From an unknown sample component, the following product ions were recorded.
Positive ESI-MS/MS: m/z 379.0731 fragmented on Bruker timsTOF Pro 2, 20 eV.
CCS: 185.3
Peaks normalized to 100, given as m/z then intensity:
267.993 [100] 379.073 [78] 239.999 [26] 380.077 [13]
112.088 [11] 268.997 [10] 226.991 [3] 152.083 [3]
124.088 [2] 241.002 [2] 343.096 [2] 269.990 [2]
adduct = [M+H]+
neutral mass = 378.0650
precursor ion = C17H17Cl2N4O2+
fragments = 267.993 C12H8Cl2NO2+, 239.999 C11H8Cl2NO+, 112.088 C5H10N3+
formula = C17H16Cl2N4O2
rdbe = 11
groups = amide; benzene ring; pyridine; pyrazole; aryl chloride
name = 2-[(5,7-dichloro-2-methylquinolin-8-yl)oxy]-N-(1,3-dimethyl-1H-pyrazol-5-yl)acetamide
smiles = Cc1ccc2c(Cl)cc(Cl)c(OCC(=O)Nc3cc(C)nn3C)c2n1
